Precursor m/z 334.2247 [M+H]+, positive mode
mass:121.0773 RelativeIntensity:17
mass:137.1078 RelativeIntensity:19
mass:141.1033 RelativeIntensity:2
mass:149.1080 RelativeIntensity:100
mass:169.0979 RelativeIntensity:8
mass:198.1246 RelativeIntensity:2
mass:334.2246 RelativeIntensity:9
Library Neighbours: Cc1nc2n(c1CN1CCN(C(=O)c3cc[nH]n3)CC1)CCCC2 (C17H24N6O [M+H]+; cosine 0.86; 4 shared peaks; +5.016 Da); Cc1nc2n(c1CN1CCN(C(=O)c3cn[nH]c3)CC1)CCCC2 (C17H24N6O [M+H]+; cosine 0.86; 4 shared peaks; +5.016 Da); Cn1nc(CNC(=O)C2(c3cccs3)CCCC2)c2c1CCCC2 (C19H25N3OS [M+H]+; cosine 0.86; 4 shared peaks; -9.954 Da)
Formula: C17H27N5O2
Fragments: 169.0979 C8H13N2O2+; 149.1080 C9H13N2+; 137.1078 C8H13N2+; 121.0773 C7H9N2+
Smiles: N(Cc1c(C2CCC2)cnn1C)C(=O)N1CCC(C)(C(=O)NC)C1
Instrument: Bruker timsTOF Pro 2
Collision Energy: 20 eV
Ccs: 181.7
